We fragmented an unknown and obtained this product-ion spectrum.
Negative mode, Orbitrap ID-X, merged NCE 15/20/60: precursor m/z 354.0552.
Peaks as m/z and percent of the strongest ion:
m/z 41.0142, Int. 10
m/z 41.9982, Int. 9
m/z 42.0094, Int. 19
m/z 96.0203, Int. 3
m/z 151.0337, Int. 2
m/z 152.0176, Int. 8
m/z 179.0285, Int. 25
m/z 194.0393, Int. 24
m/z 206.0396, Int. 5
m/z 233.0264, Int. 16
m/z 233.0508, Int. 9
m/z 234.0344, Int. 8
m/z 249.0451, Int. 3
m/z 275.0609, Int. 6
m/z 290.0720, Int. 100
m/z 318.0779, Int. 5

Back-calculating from [M+Cl]-, 354.0552 - 34.9694 yields a neutral mass of 319.0858 Da.
How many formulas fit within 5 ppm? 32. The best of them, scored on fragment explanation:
C9H14FN7O3S -1.5 ppm, 100%
C12H13N7O2S +2.1 ppm, 100%
C11H15ClFN5O3 +3.3 ppm, 97%
Parsimony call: C12H13N7O2S (+2.1 ppm, RDBE 10) beats C9H14FN7O3S, which covers the fragments equally but needs more heteroatom kinds.
How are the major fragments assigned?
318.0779 C12H12N7O2S-, loss of hydrogen chloride (ClH)
234.0344 C10H8N3O2S-, loss of C2H5ClN4
152.0176 C7H6NOS-, loss of C5H7ClN6O
41.9982 CNO-, loss of C11H13ClN6OS; cyanate
41.0142 CHN2-, loss of C11H12ClN5O2S
Product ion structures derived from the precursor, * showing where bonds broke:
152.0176 *NC(=O)c1c(*)sc(C)c1C
Taken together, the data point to Cc1noc(CNC(=O)c2c(-n3cnnn3)sc(C)c2C)n1 (C12H13N7O2S).
